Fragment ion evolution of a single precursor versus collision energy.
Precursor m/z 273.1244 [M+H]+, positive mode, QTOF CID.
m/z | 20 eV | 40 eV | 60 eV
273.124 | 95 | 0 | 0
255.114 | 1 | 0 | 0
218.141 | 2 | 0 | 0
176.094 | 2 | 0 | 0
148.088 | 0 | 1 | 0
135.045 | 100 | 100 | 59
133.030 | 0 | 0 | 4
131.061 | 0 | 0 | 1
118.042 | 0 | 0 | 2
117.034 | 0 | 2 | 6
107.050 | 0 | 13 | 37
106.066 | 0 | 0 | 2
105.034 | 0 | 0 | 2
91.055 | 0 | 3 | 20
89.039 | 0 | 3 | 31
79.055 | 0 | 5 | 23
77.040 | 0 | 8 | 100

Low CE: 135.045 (C8H7O2+) most intense. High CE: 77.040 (C6H5+) most intense.
Question: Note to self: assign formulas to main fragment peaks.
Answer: 135.045 C8H7O2+, 107.050 C7H7O+, 91.055 C7H7+, 89.039 C7H5+, 79.055 C6H7+, 77.040 C6H5+
Question: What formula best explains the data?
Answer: C15H16N2O3
Question: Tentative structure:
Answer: O=c1cc(C(C)C)ncn1Cc1cccc(C(=O)O)c1
Question: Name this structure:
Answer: 3-{[6-oxo-4-(propan-2-yl)-1,6-dihydropyrimidin-1-yl]methyl}benzoic acid
